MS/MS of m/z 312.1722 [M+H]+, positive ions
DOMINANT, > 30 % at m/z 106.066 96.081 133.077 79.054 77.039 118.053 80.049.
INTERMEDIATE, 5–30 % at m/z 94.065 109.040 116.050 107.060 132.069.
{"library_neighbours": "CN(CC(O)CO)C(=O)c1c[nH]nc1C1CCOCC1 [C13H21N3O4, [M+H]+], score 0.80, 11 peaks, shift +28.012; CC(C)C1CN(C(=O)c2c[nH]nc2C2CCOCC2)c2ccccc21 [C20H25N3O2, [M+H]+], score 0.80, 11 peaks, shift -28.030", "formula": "C15H22FN3O3", "rdbe": "6", "smiles": "O=C(c1c[nH]nc1C1CCOCC1)N1CCCC(F)(CO)C1", "instrument": "Bruker timsTOF Pro 2", "collision_energy": "60 eV", "ccs": "166.9"}
